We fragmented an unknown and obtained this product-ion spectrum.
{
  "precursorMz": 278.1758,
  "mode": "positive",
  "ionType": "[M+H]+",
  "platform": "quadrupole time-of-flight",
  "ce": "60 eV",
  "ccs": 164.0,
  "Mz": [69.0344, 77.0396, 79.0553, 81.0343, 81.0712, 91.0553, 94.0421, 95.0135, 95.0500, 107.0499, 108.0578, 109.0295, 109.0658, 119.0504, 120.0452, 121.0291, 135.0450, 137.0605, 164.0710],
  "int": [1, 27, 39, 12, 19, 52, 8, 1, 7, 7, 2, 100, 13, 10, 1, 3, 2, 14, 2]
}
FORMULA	C16H23NO3
SMILES	CC(C)c1ccoc1C(=O)N1CCOCC1CC1CC1
NAME	3-(cyclopropylmethyl)-4-[3-(propan-2-yl)furan-2-carbonyl]morpholine
